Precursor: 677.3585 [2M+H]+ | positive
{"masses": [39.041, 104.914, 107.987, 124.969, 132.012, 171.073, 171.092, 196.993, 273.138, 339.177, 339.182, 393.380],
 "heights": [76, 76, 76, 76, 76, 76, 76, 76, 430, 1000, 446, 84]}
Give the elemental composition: C19H22N4O2
Label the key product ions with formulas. 339.182 C19H23N4O2+
Compound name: 6-{1-[1-(2-methoxyphenyl)cyclopropanecarbonyl]pyrrolidin-2-yl}pyridazin-3-amine
Proposed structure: COc1ccccc1C1(C(=O)N2CCCC2c2ccc(N)nn2)CC1
MS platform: Bruker timsTOF Pro 2
Collision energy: 20/40/60 eV combined
CCS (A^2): 250.7
